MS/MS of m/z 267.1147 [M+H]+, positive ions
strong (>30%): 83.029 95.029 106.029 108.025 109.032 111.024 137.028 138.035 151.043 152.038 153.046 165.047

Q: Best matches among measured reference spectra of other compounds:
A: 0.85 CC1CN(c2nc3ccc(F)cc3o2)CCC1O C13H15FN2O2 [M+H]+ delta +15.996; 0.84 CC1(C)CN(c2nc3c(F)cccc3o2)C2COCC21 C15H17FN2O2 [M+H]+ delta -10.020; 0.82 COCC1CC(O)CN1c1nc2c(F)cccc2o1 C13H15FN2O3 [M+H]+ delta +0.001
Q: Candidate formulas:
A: C13H15FN2O3 (+2.8 ppm), C12H20ClFO3 (-4.0 ppm), C7H16FN6O2P (+6.7 ppm), C21H14 (-8.0 ppm); 21 CHNOPSFCl formulas within 10 ppm
Q: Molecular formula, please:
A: C13H15FN2O3
Q: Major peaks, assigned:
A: 165.047 C8H6FN2O+; 153.046 C7H6FN2O+; 152.038 C7H5FN2O+; 138.035 C7H5FNO+; 109.032 C6H4FN+
Q: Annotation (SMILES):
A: CC1CN(c2nc3c(F)cccc3o2)CC(CO)O1
Q: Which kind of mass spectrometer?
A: Bruker timsTOF Pro 2
Q: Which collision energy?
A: 60 eV
Q: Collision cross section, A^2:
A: 157.4
